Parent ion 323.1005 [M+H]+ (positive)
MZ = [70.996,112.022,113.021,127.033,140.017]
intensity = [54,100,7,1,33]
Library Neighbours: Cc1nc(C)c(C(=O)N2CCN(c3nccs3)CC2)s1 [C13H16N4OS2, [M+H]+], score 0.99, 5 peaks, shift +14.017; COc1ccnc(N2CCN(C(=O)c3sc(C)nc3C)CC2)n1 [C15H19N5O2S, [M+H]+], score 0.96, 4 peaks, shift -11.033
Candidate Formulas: C10H15FN4O7 (+2.3 ppm), C14H18N4OS2 (+3.2 ppm), C13H15ClN6O2 (-4.0 ppm), C14H18F3O3P (-4.2 ppm); 72 CHNOPSFCl formulas within 10 ppm
Formula: C14H18N4OS2
Smiles: C1CCN(c2nccs2)CCN1C(=O)c1sc(C)nc1C
Instrument: Bruker timsTOF Pro 2
Collision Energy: 60 eV
Ccs: 167.8
